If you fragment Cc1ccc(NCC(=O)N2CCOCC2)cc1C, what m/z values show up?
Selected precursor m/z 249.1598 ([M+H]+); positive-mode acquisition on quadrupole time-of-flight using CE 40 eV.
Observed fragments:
S (over 30%): 134.0974 [C9H12N+]
M (5 to 30%): 91.0547 [C7H7+] / 105.0708 [C8H9+] / 106.0778 [C8H10+] / 107.0858 [C8H11+]
W (up to 5%): 79.0545 / 88.0759 [C4H10NO+] / 119.0734 [C8H9N+]
CCS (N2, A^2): 163.2
